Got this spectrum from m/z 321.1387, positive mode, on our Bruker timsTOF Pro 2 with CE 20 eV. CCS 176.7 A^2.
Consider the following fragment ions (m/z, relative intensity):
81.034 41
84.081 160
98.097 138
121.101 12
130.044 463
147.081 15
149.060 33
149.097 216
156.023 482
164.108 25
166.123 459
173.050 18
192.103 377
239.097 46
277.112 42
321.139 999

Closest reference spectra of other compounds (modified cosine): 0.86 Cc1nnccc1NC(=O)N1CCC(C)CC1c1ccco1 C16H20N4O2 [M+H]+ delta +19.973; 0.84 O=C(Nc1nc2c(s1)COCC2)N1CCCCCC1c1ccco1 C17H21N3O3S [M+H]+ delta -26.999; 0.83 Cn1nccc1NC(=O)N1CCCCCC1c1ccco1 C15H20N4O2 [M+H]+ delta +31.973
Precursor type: [M+H]+
Theoretical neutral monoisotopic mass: 320.1307
Formula: C15H20N4O2S
Q: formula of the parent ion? C15H21N4O2S+
Peak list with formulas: 239.097 C10H15N4OS+; 192.103 C11H14NO2+; 166.123 C10H16NO+; 156.023 C5H6N3OS+; 149.097 C10H13O+; 130.044 C4H8N3S+; 98.097 C6H12N+; 84.081 C5H10N+
Structure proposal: CCc1nnc(NC(=O)N2CCC(C)CC2c2ccco2)s1
